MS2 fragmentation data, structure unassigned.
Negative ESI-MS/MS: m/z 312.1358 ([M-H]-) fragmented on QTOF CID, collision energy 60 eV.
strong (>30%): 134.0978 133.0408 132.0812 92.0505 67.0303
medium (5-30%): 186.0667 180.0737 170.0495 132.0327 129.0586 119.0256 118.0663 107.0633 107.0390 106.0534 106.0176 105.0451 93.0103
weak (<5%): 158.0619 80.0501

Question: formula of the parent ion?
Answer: C17H18N3O3-
Question: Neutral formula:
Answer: C17H19N3O3
Question: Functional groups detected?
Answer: carboxylic acid; amide; benzene ring; pyrazole
Question: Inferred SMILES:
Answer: CC(Cc1ccc(NC(=O)c2cnn(C3CC3)c2)cc1)C(=O)O
